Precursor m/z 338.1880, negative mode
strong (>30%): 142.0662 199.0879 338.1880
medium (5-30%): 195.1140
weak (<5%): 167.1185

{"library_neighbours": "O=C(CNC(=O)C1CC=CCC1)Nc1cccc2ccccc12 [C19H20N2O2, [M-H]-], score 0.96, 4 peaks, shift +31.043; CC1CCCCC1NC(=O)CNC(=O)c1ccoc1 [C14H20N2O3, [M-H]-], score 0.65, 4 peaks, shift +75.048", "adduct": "[M-H]-", "formula": "C20H25N3O2", "smiles": "CC(C)C1NCCC1C(=O)NCC(=O)Nc1cccc2ccccc12", "name": "N-(naphthalen-1-yl)-2-{[2-(propan-2-yl)pyrrolidin-3-yl]formamido}acetamide", "instrument": "Bruker timsTOF Pro 2", "collision_energy": "stepped 20/40/60 eV", "ccs": "189.2"}
